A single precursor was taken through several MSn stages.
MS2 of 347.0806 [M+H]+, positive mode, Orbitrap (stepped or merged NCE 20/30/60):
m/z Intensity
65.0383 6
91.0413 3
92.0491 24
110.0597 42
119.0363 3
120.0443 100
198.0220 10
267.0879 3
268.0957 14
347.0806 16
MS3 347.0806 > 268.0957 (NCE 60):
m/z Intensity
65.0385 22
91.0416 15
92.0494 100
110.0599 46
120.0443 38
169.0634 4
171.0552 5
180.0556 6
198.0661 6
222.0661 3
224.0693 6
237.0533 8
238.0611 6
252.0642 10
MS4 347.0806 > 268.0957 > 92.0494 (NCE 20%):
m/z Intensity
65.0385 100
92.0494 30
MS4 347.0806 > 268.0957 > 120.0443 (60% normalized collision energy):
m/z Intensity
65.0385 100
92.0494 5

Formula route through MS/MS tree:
C15H15N4O4S+ -(CH3O2S)-> C14H12N4O2+ -(C8H6N3O2)-> C6H6N+
C15H15N4O4S+ -(CH3O2S)-> C14H12N4O2+ -(C7H6N3O)-> C7H6NO+
FORMULA: C15H14N4O4S
SMILES: O=C(Nc1cnc2onc(C)c2c1)c1cccc(NS(C)(=O)=O)c1
